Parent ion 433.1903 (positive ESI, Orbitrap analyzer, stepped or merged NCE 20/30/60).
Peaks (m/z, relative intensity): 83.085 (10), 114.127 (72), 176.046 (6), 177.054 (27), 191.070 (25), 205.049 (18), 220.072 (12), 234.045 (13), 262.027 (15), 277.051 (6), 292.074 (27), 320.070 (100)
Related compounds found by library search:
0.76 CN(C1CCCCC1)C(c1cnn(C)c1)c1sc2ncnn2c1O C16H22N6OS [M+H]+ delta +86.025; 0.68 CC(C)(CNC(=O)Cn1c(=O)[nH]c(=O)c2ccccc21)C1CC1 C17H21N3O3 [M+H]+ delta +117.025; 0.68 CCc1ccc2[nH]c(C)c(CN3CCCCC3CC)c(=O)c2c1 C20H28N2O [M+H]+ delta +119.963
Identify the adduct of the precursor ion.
[M+H]+
Candidate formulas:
C21H28N4O4S (-0.2 ppm), C13H27ClF6N6O (-2.0 ppm), C22H29FN4S2 (+2.9 ppm); 84 CHNOPSFCl formulas within 5 ppm
So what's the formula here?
C21H28N4O4S
Interpreted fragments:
320.070 C14H14N3O4S+, 292.074 C13H14N3O3S+, 114.127 C7H16N+
What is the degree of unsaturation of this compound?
10
Identify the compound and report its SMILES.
COc1ccc(C(c2sc3ncnn3c2O)N(C)C2CCCCC2)c(OC)c1OC
